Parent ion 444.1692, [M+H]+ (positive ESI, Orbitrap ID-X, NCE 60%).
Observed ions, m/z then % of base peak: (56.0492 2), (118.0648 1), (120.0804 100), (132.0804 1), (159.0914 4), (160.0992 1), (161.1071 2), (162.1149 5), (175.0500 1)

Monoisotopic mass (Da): 443.1627
What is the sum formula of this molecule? C21H25N5O4S
Major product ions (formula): 162.1149 C10H14N2+, 159.0914 C10H11N2+, 120.0804 C8H10N+
Inferred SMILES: Cc1oc(-c2[nH]ncc2C(=O)N(C)C)cc1S(=O)(=O)N1CCN(c2ccccc2)CC1
Name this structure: N,N-DIMETHYL-5-{5-METHYL-4-[(4-PHENYLPIPERAZIN-1-YL)SULFONYL]FURAN-2-YL}-1H-PYRAZOLE-4-CARBOXAMIDE
